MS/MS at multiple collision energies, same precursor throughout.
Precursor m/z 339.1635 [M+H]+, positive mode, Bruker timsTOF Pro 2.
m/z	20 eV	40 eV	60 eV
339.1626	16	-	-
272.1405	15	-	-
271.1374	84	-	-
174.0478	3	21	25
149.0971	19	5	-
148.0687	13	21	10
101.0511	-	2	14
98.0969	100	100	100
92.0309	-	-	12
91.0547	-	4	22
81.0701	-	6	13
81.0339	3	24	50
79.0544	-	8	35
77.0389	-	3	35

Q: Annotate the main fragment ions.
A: 271.1374 C12H17F2N4O+; 174.0478 C6H6F2N3O+; 148.0687 C5H8F2N3+; 98.0969 C6H12N+; 91.0547 C7H7+; 81.0701 C6H9+; 81.0339 C5H5O+; 79.0544 C6H7+
Q: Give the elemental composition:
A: C16H20F2N4O2
Q: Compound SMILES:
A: N(C(=O)N1CCCCCC1c1ccco1)c1cnn(CC(F)F)c1
